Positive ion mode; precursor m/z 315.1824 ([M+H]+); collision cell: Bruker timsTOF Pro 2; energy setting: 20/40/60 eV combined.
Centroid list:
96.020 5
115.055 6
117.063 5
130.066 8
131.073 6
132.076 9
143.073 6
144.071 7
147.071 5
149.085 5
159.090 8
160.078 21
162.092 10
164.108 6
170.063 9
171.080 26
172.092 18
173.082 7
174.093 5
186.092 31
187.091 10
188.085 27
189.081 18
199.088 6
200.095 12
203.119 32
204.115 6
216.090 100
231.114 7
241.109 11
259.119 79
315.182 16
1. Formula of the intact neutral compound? C17H22N4O2
2. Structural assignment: COc1ccc2c(c1NC(=O)c1cn(C(C)(C)C)nn1)CCC2
